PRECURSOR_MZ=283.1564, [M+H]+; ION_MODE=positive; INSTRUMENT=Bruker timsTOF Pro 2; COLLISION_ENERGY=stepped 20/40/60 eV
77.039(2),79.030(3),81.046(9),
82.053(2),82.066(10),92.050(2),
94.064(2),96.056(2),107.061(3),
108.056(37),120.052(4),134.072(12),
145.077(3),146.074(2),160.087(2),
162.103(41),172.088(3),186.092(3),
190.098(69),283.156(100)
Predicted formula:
C16H18N4O
Interpreted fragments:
190.098 C10H12N3O+; 172.088 C10H10N3+; 162.103 C9H12N3+; 134.072 C7H8N3+; 108.056 C5H6N3+; 82.066 C5H8N+; 81.046 C4H5N2+; 79.030 C4H3N2+
Precursor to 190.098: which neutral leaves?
C6H7N
Key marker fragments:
77.039 = phenyl
Best-matching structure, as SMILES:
O=C(Nc1ccccc1)C1CCN(c2cnccn2)CC1
Structure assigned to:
N-phenyl-1-(pyrazin-2-yl)piperidine-4-carboxamide
